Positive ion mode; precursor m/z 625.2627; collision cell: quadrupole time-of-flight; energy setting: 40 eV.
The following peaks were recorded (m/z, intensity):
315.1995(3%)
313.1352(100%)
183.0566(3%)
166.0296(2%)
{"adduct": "[2M+H]+", "formula": "C18H17FN2O2", "precursor_ion": "C36H35F2N4O4+", "fragments": "313.1352 C18H18FN2O2+", "smiles": "c1cccc(C2CCN(C(=O)c3cc(C(N)=O)ccc3F)C2)c1"}
